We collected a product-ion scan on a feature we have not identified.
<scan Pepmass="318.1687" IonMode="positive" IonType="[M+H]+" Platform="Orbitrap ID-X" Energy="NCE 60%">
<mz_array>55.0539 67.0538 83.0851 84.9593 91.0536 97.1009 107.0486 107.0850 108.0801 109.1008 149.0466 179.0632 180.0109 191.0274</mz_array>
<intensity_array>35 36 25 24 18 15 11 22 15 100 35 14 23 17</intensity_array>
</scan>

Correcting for [M+H]+, the parent compound comes out at 318.1687 - 1.0073 = 317.1614 Da.
14 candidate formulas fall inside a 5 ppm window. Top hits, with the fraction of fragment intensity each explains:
C12H24N5O3P -0.8 ppm, 80%
C11H20FN7O3 +0.8 ppm, 80%
C18H23NO4 -4.1 ppm, 80%
C14H19N7O2 +4.4 ppm, 80%
Tie-break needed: C18H23NO4 = C14H19N7O2 on fragment coverage. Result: C18H23NO4 (-4.1 ppm, RDBE 8).
Product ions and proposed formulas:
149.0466 C8H7NO2+, loss of C10H17O2
109.1008 C8H13+, loss of C10H11NO4
83.0851 C6H11+, loss of C12H13NO4
67.0538 C5H7+, loss of C13H17NO4
55.0539 C4H7+, loss of C14H17NO4
Pretty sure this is N-(2-methoxy-5-methylphenyl)-4,7,7-trimethyl-3-oxo-2-oxabicyclo[2.2.1]heptane-1-carboxamide, C18H23NO4, SMILES COc1ccc(C)cc1NC(=O)C12CCC(C)(C(=O)O1)C2(C)C.
